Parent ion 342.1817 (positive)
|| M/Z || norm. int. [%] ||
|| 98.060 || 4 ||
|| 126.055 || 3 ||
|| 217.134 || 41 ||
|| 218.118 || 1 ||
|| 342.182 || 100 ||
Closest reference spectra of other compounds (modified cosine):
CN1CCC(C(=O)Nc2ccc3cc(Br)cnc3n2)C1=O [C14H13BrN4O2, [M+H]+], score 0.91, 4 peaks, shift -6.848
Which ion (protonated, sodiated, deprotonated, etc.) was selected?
[M+H]+
Which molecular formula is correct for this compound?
C19H23N3O3
Fragment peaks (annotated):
217.134 C13H17N2O+; 126.055 C6H8NO2+; 98.060 C5H8NO+
What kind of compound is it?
Carboxylic acids and derivatives / Amino acids, peptides, and analogues
Which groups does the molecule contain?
amide, lactam, pyridine, furan
Top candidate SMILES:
Cc1oc2nc3c(c(NC(=O)CN4CCCC4=O)c2c1C)CCCC3
Can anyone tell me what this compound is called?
Coluracetam
Instrument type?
Orbitrap ID-X
Energy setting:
NCE 20%
